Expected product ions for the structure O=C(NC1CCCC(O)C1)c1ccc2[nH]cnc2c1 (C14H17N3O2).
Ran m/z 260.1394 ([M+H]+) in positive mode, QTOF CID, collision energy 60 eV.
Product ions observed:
MZ: [79.054,81.070,90.034,92.049,117.045,119.061,145.041,145.051,162.066]
rel: [5,4,49,6,100,23,12,3,3]
label: ["C6H7+","C6H9+","C6H4N+","C6H6N+","C7H5N2+","C7H7N2+","C8H5N2O+",null,"C8H8N3O+"]
